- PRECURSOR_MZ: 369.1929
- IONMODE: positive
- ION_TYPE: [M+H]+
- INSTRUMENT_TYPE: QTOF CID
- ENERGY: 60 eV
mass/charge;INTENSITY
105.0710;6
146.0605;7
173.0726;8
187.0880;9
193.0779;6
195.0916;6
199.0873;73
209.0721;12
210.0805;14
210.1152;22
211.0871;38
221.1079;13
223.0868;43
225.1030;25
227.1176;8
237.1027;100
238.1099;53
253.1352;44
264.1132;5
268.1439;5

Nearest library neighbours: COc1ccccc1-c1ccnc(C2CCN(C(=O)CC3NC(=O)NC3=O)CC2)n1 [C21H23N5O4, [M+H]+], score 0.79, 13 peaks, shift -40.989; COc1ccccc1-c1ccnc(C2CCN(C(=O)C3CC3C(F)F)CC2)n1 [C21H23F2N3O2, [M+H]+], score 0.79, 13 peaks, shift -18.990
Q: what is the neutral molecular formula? C20H24N4O3
Major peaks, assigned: 253.1352 C16H17N2O+, 238.1099 C15H14N2O+, 237.1027 C15H13N2O+, 223.0868 C14H11N2O+, 199.0873 C12H11N2O+
Which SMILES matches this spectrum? COc1ccccc1-c1ccnc(C2CCN(C(=O)C3(O)CNC3)CC2)n1
Name: 3-{4-[4-(2-methoxyphenyl)pyrimidin-2-yl]piperidine-1-carbonyl}azetidin-3-ol
